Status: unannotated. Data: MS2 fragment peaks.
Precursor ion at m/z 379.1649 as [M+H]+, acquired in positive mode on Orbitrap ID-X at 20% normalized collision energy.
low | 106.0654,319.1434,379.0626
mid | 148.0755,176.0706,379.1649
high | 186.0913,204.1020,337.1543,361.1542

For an [M+H]+ ion, the uncharged species has mass 379.1649 - 1.0073 = 378.1576 Da.
Considering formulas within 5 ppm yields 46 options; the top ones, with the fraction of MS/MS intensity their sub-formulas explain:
C22H22N2O4 -0.9 ppm, 100%
C13H24FN6O4P -1.2 ppm, 100%
C17H23ClN6O2 +1.4 ppm, 100%
C16H23N6O3P +1.8 ppm, 100%
Coverage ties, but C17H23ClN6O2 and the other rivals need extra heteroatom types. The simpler C22H22N2O4 is right (-0.9 ppm; RDBE 13).
Taking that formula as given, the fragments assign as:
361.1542 C22H21N2O3+, loss of water (H2O)
337.1543 C20H21N2O3+, loss of ketene (C2H2O)
204.1020 C12H14NO2+, loss of C10H9NO2
186.0913 C12H12NO+, loss of C10H11NO3
148.0755 C9H10NO+, loss of C13H13NO3
Observed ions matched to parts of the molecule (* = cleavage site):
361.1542 *C(=O)c1ccccc1C1(*)CCCN(C(=O)Cc2ccc(NC(C)=O)cc2)C1
337.1543 *Nc1ccc(CC(=O)N2CCCC3(C2)OC(=O)c2ccccc23)cc1
204.1020 *N1CCCC2(C1)OC(=O)c1ccccc12
148.0755 *Cc1ccc(NC(C)=O)cc1
Match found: C22H22N2O4 / CC(=O)Nc1ccc(CC(=O)N2CCCC3(C2)OC(=O)c2ccccc23)cc1
